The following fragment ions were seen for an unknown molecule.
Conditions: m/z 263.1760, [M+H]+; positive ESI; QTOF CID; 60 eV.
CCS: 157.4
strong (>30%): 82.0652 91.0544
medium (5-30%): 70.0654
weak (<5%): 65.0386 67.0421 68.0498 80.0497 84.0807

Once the [M+H]+ adduct is accounted for, M = 263.1760 - 1.0073 = 262.1687 Da.
Only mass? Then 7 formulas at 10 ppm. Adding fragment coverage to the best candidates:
C8H22N8S -0.3 ppm, 40%
C12H23FN2O3 -2.1 ppm, 35%
C15H22N2O2 +2.3 ppm, 100%
C10H23ClN6 +5.5 ppm, 35%
C8H19FN8O +8.2 ppm, 40%
C15H22N2O2 was retained as the molecular formula: +2.3 ppm, RDBE 6, best fragment agreement.
Top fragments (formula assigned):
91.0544 C7H7+, loss of C8H16N2O2; benzyl/tropylium
82.0652 C5H8N+, loss of C10H15NO2
80.0497 C5H6N+, loss of C10H17NO2
70.0654 C4H8N+, loss of C11H15NO2; pyrrolinium (proline/pyrrolidine immonium)
67.0421 C4H5N+, loss of C11H18NO2
65.0386 C5H5+, loss of C10H18N2O2
Interpreted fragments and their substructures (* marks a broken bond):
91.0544 *Cc1ccccc1
82.0652 *CN1CCC(*)C1
80.0497 *CN1CCC(*)C1
70.0654 *C1CCN(*)C1
Spectrum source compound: NC(=O)CN1CCC(OCCCc2ccccc2)C1, C15H22N2O2.
